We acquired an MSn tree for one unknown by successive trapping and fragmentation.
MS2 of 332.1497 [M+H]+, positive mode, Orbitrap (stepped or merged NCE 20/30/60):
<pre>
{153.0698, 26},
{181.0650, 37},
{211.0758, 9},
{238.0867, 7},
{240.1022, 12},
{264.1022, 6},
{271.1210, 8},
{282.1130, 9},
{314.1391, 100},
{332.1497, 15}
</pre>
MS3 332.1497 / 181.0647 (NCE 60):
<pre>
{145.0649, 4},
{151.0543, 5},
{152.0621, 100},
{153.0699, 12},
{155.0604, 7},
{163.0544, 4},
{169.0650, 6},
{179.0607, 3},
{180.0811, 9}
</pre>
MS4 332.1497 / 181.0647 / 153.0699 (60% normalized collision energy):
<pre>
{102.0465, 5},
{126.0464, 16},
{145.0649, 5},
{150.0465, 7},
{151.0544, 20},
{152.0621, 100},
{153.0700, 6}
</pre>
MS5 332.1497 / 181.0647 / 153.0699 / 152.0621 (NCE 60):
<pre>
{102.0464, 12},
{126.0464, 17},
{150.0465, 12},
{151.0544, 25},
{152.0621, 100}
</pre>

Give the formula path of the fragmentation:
C18H22NO5+, minus C5H13NO4 gives C13H9O+, minus CO gives C12H9+, minus H gives C12H8+
What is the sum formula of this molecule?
C18H21NO5
From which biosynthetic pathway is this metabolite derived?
Alkaloids; Tyrosine alkaloids; Amarylidaceae alkaloids
Which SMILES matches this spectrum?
COC1C=CC23c4cc5c(cc4COC2(O)CN(C)C3C1)OCO5
What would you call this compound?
Tazettine
